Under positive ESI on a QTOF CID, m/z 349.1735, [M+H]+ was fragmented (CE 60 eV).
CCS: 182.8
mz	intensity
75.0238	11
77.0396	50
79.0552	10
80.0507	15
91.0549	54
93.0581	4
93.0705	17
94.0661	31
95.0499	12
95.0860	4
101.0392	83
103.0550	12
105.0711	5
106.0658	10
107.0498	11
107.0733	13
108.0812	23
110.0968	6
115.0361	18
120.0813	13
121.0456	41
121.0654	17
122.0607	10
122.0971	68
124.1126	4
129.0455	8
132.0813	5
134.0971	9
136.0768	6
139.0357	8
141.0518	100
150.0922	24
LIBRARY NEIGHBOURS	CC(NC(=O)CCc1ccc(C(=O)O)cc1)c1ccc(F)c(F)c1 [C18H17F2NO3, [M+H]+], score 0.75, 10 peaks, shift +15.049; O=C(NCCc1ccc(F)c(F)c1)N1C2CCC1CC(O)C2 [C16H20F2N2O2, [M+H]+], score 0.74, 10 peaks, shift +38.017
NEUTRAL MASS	348.1649
FORMULA	C19H22F2N2O2
PRECURSOR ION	C19H23F2N2O2+
FRAGMENTS	141.0518 C8H7F2+, 115.0361 C6H5F2+, 108.0812 C7H10N+
RDBE	9
SMILES	CC(c1ccc(F)c(F)c1)N(C)C(=O)CN1CCCc2occc2C1
NAME	N-[1-(3,4-difluorophenyl)ethyl]-2-{4H,5H,6H,7H,8H-furo[3,2-c]azepin-5-yl}-N-methylacetamide
